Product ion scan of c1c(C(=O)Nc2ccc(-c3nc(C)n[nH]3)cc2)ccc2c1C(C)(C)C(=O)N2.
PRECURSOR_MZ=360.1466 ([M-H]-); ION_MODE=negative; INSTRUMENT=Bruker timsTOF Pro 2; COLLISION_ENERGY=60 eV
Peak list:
131.0488 118
144.0459 159
145.0545 999
156.0568 126
173.0837 163
199.0632 917
316.1174 138
344.1156 159
